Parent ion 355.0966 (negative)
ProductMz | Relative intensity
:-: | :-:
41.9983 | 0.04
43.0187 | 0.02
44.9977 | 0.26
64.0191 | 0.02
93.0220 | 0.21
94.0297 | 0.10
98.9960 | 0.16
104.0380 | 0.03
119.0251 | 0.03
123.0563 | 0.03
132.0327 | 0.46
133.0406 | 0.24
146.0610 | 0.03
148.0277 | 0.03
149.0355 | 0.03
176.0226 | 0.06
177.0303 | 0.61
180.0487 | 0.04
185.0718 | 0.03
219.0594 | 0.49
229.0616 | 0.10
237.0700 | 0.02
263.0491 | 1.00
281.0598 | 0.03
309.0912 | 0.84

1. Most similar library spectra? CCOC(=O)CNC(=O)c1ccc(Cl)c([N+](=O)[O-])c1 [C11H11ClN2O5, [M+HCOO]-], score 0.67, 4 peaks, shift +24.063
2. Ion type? [M+HCOO]-
3. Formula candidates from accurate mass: C13H20ClFO5 (+0.2 ppm), C14H18N2O4S (-1.1 ppm), C12H12F2N6O2 (-1.9 ppm), C14H21ClF2OS (+4.6 ppm); 27 CHNOPSFCl formulas within 5 ppm
4. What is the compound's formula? C14H18N2O4S
5. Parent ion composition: C15H19N2O6S-
6. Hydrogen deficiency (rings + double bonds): 7
7. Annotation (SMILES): C1(Oc2cc(C(=O)NCC(=O)OCC)ccn2)CCSC1
8. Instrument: Orbitrap ID-X, MSn scans merged into one pseudo-MS2
9. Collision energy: stepped or merged NCE 15/20/40/60
